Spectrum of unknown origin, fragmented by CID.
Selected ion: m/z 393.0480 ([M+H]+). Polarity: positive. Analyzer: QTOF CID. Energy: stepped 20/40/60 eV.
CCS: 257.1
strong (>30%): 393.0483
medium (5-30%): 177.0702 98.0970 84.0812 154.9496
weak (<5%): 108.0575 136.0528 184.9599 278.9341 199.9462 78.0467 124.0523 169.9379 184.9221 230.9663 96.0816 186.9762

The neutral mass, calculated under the [M+H]+ assumption, is 393.0480 - 1.0073 = 392.0407 Da.
Elemental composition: C14H21BrN2O4S, +0.5 ppm, RDBE 5.
Explained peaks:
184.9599 C7H6BrO+, loss of C7H16N2O3S
154.9496 C6H4Br+, loss of C8H18N2O4S
136.0528 C8H8O2+, loss of C6H14BrN2O2S
108.0575 C7H8O+, loss of C7H14BrN2O3S
98.0970 C6H12N+, loss of C8H10BrNO4S
84.0812 C5H10N+, loss of C9H12BrNO4S; tetrahydropyridinium (piperidine type)
The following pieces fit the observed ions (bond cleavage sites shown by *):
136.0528 *c1cc(*)c(OC)cc1OC
98.0970 *CC1CCCCN1
84.0812 *C1CCCCN1
Confirmed: COc1cc(OC)c(S(=O)(=O)NCC2CCCCN2)cc1Br (C14H21BrN2O4S).
Heads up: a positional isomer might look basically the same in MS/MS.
